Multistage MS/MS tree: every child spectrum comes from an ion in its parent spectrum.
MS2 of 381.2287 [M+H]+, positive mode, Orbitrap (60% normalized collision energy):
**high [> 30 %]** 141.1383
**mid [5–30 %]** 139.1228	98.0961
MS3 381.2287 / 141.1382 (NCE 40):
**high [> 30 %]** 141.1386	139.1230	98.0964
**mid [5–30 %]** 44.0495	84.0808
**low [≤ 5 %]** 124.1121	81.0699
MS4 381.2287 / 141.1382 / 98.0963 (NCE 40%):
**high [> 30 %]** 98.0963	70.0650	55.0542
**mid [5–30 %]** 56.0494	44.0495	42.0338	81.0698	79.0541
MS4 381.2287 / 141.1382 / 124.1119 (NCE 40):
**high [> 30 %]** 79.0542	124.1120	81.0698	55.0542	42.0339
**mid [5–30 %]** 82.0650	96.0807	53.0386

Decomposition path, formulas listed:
C22H29N4O2+, minus C14H12N2O2 gives C8H17N2+, minus C2H5N gives C6H12N+
C22H29N4O2+, minus C14H12N2O2 gives C8H17N2+, minus H3N gives C8H14N+
Question: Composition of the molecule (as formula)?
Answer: C22H28N4O2
Question: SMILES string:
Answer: O=C(NCc1ccc(Cn2ccccc2=O)cc1)N1CCN2CCCCC2C1
